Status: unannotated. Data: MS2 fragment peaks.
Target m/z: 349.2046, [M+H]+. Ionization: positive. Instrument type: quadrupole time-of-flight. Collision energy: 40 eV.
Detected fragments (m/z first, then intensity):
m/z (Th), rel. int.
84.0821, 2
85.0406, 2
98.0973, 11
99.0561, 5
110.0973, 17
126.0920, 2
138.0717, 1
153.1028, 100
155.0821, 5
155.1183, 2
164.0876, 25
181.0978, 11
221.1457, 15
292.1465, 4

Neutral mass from [M+H]+: 349.2046 - 1.0073 = 348.1973 Da.
At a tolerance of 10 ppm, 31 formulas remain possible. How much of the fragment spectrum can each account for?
C15H26F2N4O3 +0.1 ppm, 60%
C18H25FN4O2 +3.4 ppm, 82%
C11H22F2N10O +7.8 ppm, 72%
C16H33N2O2PS -7.8 ppm, 67%
C13H28N6O3S +8.5 ppm, 67%
The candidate C18H25FN4O2 wins on explained fragment intensity; error +3.4 ppm, RDBE 8.
Fragments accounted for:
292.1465 C15H19FN3O2+, loss of C3H7N
221.1457 C13H18FN2+, loss of C5H8N2O2
181.0978 C9H13N2O2+, loss of C9H13FN2
164.0876 C10H11FN+, loss of C8H15N3O2
155.0821 C7H11N2O2+, loss of C11H15FN2
153.1028 C8H13N2O+, loss of C10H13FN2O
110.0973 C7H12N+, loss of C11H14FN3O2
99.0561 C4H7N2O+, loss of C14H19FN2O
98.0973 C6H12N+, loss of C12H14FN3O2
Product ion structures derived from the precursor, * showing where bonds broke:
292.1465 *C(=O)NC(=O)C(C)N1CCC(Nc2ccc(F)cc2)CC1
221.1457 *C(C)N1CCC(Nc2ccc(F)cc2)CC1
181.0978 *C(=O)NC(=O)C(C)N1CCC(*)CC1
155.0821 *C(C)C(=O)NC(=O)NC1CC1
Best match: CC(C(=O)NC(=O)NC1CC1)N1CCC(Nc2ccc(F)cc2)CC1 [C18H25FN4O2]
WARNING: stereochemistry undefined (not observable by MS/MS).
